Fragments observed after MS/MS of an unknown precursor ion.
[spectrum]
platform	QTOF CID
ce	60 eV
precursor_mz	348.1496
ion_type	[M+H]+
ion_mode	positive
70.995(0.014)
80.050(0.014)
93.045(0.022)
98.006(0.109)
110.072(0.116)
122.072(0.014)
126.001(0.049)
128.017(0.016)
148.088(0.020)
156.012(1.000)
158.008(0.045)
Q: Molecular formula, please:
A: C16H21N5O2S
Q: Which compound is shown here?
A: N-{1-[2-(methoxymethyl)-1,3-thiazole-4-carbonyl]piperidin-4-yl}-6-methylpyridazin-3-amine
Q: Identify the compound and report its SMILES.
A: COCc1nc(C(=O)N2CCC(Nc3ccc(C)nn3)CC2)cs1
